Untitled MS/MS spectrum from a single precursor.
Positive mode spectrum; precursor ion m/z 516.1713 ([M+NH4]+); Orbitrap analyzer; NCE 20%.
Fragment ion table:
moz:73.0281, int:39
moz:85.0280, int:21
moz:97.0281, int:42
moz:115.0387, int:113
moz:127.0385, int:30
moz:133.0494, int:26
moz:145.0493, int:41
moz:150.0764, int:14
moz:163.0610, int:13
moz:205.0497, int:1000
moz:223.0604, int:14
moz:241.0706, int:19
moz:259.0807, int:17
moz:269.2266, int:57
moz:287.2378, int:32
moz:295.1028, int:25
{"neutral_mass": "498.1373", "precursor_ion": "C22H30NO13+", "fragments": "205.0497 C11H9O4+, 115.0387 C5H7O3+, 97.0281 C5H5O2+", "formula": "C22H26O13", "rdbe": "10", "class": "Organic oxygen compounds > Organooxygen compounds > Carbohydrates and carbohydrate conjugates", "groups": "carboxylic acid, phenol, alcohol, glycoside, benzene ring", "smiles": "O=C(O)c1cc(OC2OC(COC3OCC(O)C(O)C3O)C(O)C(O)C2O)c2ccccc2c1O"}
